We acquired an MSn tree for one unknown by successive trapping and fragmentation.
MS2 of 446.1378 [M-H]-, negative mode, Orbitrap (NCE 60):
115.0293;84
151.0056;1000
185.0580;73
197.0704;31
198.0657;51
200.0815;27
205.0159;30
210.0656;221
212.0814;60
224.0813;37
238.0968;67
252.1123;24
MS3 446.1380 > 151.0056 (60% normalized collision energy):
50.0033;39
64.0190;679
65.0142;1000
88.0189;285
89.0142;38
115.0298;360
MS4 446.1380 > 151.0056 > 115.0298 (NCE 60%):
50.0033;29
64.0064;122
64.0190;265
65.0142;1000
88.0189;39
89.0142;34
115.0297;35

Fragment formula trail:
C24H21ClN5O2- -(C14H20ClN4O)-> C10HNO-
Top-ranked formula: C24H22ClN5O2. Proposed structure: COc1ccc(-c2cc(N3CCC(C(=O)Nc4cc(Cl)ccc4C#N)CC3)ncn2)cc1.
